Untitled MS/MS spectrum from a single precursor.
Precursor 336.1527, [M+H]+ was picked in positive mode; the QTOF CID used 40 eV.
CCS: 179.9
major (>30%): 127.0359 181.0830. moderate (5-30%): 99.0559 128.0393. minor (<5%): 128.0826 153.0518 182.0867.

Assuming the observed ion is [M+H]+, M is 336.1527 - 1.0073 = 335.1454 Da.
Elemental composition C17H19F2N3O2 (+2.7 ppm, RDBE 9), picked from 45 formulas within 10 ppm.
Fragment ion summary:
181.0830 C11H11F2+, loss of C6H9N3O2
153.0518 C9H7F2+, loss of C8H13N3O2
127.0359 C7H5F2+, loss of C10H15N3O2
99.0559 C4H7N2O+, loss of C13H13F2NO
Note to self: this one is c1c(F)cc(C2(C(=O)NCc3nnc(CC)o3)CCCC2)cc1F, C17H19F2N3O2.
